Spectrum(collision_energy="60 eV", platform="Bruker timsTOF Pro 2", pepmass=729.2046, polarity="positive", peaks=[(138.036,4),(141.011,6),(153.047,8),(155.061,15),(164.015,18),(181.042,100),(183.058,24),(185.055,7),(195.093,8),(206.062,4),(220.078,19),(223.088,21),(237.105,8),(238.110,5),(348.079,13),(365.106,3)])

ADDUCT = [2M+H]+
NEUTRAL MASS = 364.0990
FORMULA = C18H18ClFN2O3
SMILES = CC(C)C(Oc1ccc(Cl)cc1)C(=O)Nc1ccc(F)c(C(N)=O)c1
